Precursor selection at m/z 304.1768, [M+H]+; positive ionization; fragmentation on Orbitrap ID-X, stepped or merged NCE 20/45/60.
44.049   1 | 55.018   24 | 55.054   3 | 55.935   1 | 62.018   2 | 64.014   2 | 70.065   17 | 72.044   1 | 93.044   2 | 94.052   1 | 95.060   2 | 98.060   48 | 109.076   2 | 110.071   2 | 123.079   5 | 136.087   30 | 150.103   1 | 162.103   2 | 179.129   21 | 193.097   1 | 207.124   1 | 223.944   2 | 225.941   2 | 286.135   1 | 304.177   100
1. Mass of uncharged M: 303.1695
2. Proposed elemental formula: C15H21N5O2
3. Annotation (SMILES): C1CN(C(=O)C2CCCC(=O)N2)CCN1c1ccnc(C)n1
